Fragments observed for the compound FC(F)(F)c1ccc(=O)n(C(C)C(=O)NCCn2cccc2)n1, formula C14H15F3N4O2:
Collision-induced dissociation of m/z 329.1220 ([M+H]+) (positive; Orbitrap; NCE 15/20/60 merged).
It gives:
strong (>30%): 219.038 [C8H6F3N2O2+] 191.043 [C7H6F3N2O+] 165.027 [C5H4F3N2O+]
medium (5-30%): 329.121 [C14H16F3N4O2+] 311.112 [C14H14F3N4O+]
weak (<5%): 262.080 [C10H11F3N3O2+] 150.016 111.091 [C6H11N2+]
